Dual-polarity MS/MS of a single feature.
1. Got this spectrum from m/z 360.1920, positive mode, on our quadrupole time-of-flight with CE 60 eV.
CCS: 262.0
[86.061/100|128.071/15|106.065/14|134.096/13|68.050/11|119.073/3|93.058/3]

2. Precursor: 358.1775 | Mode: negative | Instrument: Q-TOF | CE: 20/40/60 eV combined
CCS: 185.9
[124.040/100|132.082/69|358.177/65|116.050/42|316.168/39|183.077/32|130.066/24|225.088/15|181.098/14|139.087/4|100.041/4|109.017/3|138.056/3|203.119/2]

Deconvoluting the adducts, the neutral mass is 359.1847 from 360.1920 as [M+H]+, 359.1848 from 358.1775 as [M-H]-.
1. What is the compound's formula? C19H25N3O4
2. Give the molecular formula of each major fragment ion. from the [M+H]+ precursor, 134.096 C9H12N+; 128.071 C6H10NO2+; 106.065 C7H8N+; 86.061 C4H8NO+; 68.050 C4H6N+
3. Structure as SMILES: C(=O)(NC(C)C(=O)N1c2ccccc2CC1C)C1CC(O)CN1C(C)=O
